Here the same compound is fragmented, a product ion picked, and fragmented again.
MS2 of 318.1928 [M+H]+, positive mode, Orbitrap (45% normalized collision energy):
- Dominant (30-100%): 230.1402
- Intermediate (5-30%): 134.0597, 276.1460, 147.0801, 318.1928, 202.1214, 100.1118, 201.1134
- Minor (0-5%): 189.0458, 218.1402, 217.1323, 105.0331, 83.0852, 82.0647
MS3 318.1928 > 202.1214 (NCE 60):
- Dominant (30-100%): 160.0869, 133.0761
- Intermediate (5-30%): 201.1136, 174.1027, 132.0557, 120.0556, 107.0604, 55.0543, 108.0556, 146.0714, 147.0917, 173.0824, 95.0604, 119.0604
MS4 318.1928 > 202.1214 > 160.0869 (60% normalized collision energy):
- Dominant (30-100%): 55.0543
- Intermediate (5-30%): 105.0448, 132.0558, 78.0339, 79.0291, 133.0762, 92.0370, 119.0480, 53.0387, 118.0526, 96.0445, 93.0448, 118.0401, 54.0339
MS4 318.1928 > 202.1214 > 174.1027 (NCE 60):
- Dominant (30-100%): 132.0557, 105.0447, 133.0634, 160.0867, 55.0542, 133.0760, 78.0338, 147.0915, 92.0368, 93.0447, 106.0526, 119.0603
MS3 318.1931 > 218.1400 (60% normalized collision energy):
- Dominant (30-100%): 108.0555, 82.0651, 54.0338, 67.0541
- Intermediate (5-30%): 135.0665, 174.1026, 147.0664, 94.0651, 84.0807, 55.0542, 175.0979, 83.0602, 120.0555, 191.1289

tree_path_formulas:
C16H24N5O2+ -(C5H10NO2)-> C11H14N4+ -(C2H4N)-> C9H10N3+
C16H24N5O2+ -(C5H10NO2)-> C11H14N4+ -(CH2N)-> C10H12N3+
C16H24N5O2+ -(C5H8O2)-> C11H16N5+
Formula: C16H23N5O2
Smiles: CC(C)OCC(=O)Nc1c(-c2cnn(C)c2)nc2n1CCCC2
